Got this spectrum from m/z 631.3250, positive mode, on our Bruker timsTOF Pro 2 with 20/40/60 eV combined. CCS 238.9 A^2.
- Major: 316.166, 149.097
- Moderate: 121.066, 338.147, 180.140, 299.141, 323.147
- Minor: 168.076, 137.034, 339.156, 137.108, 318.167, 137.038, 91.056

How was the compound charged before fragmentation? [2M+H]+. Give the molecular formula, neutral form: C17H21N3O3. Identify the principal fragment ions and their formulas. 316.166 C17H22N3O3+, 149.097 C10H13O+, 121.066 C8H9O+. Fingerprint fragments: 121.066 = methoxybenzyl. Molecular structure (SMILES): O(C)c1ccc(CC(C)N(C)C(=O)c2cc(C(N)=O)c[nH]2)cc1. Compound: N2-[1-(4-methoxyphenyl)propan-2-yl]-N2-methyl-1H-pyrrole-2,4-dicarboxamide.
